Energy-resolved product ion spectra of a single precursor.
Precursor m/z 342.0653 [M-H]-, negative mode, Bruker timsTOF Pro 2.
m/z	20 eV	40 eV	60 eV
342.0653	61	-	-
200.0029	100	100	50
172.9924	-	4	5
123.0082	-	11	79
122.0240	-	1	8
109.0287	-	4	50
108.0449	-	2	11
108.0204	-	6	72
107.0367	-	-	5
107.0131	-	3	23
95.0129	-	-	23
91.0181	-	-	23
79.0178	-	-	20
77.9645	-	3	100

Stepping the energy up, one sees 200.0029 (C7H6NO4S-) lose its lead to 77.9645 (NO2S-).
{"fragments": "200.0029 C7H6NO4S-, 109.0287 C6H5O2-, 108.0449 C6H6NO-, 108.0204 C6H4O2-, 107.0131 C6H3O2-, 95.0129 C5H3O2-, 91.0181 C6H3O-, 79.0178 C5H3O-", "formula": "C14H17NO7S", "smiles": "O=C(O)C1(CNS(=O)(=O)c2cccc3c2OCO3)CCOCC1"}
